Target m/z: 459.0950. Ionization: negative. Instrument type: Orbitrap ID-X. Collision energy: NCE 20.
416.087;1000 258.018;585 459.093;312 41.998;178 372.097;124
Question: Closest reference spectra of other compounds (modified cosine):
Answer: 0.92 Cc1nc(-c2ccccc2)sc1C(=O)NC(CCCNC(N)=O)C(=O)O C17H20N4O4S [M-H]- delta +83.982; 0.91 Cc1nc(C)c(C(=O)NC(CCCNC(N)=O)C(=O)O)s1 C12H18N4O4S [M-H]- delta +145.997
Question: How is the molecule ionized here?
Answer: [M-H]-
Question: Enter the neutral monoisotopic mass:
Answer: 460.1028
Question: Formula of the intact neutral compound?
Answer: C18H19F3N4O5S
Question: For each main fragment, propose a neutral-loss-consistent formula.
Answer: 41.998 CNO-
Question: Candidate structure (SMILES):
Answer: Cc1nc(-c2ccc(OC(F)(F)F)cc2)sc1C(=O)NC(CCCNC(N)=O)C(=O)O
